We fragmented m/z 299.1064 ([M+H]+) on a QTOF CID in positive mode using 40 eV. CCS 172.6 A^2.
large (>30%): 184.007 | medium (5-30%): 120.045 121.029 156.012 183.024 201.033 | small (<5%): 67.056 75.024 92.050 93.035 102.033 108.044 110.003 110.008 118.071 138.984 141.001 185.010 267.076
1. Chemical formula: C13H18N2O4S
2. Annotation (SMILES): COCC(NC(=O)c1ccc(S(N)(=O)=O)cc1)C1CC1
3. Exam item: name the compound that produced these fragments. N-(1-cyclopropyl-2-methoxyethyl)-4-sulfamoylbenzamide
